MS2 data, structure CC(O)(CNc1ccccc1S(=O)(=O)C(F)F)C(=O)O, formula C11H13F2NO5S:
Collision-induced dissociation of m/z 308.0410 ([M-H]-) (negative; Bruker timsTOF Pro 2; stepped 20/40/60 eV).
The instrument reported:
194.0826	100	C10H12NO3-
258.0442	38	C10H12NO5S-
148.0766	34	C9H10NO-
308.0411	27	C11H12F2NO5S-
92.0496	26	C6H6N-
156.0120	16	C6H6NO2S-
130.0659	9	C9H8N-
176.0715	3	C10H10NO2-
104.0496	2	C7H6N-
CCS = 167.7
